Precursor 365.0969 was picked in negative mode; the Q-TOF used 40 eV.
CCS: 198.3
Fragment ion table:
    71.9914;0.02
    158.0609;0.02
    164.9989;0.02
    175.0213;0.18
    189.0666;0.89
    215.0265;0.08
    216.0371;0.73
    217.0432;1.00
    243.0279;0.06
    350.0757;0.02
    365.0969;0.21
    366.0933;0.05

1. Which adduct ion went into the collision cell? [M-H]-
2. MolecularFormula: C20H18N2O3S
3. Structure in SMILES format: COC(C(=O)Nc1nc(-c2ccc3c(c2)COC3)cs1)c1ccccc1
